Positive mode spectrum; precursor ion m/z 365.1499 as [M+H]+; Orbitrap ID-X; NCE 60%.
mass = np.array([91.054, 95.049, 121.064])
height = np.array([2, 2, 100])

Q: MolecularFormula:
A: C21H20N2O4
Q: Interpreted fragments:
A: 121.064 C8H9O+
Q: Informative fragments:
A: 121.064 = methoxybenzyl, 91.054 = benzyl/tropylium
Q: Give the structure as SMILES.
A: COc1ccc(Cn2c(=O)n(C(C)C)c(=O)c3oc4ccccc4c32)cc1
